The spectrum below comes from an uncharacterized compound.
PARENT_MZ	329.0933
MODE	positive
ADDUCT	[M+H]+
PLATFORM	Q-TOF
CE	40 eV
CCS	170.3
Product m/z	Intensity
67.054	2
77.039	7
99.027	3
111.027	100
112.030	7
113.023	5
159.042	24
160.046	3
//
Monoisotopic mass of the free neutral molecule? 328.0857. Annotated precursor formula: C15H16F3N2OS+. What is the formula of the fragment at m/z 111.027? C6H7S+. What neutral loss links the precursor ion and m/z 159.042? C7H10N2OS. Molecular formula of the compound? C15H15F3N2OS. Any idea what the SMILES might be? O=C(NCCc1cccs1)NCc1ccc(C(F)(F)F)cc1.
